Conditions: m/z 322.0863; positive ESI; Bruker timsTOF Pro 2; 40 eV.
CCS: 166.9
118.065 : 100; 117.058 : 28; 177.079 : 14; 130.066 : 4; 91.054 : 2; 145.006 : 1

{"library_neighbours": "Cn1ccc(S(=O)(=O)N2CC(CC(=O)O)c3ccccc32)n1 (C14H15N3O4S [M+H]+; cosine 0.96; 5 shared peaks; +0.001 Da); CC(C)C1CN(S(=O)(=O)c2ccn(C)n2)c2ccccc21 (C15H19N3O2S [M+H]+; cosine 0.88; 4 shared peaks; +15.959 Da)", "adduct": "[M+H]+", "formula": "C14H15N3O4S", "smiles": "Cc1ncc(S(=O)(=O)N2CC(CC(=O)O)c3ccccc32)[nH]1"}
